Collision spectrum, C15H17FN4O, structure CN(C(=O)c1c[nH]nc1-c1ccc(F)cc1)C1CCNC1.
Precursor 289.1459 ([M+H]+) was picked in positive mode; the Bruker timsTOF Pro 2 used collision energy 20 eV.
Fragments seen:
70.065:4 73.076:3 101.107:100 189.046:64 289.147:77
